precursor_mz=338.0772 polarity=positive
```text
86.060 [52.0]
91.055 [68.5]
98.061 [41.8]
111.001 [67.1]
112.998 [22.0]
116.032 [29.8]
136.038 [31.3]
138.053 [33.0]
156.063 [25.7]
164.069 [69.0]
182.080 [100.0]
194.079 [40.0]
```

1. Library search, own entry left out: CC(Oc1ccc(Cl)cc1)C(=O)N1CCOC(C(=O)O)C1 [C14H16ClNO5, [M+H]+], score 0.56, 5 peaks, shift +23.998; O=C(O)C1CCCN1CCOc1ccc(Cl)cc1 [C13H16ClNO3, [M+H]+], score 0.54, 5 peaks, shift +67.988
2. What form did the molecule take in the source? [M+H]+
3. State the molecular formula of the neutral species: C14H15ClF3NO3
4. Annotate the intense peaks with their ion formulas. 194.079 C8H11F3NO+, 182.080 C7H11F3NO+, 164.069 C7H9F3N+, 156.063 C5H9F3NO+, 138.053 C5H7F3N+, 136.038 C5H5F3N+, 98.061 C5H8NO+, 86.060 C4H8NO+
5. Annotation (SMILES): CC(Oc1cccc(Cl)c1)C(=O)N1CCC(O)(C(F)(F)F)C1
6. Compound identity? 2-(3-chlorophenoxy)-1-[3-hydroxy-3-(trifluoromethyl)pyrrolidin-1-yl]propan-1-one
7. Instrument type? Bruker timsTOF Pro 2
8. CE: 60 eV
9. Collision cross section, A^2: 172.5
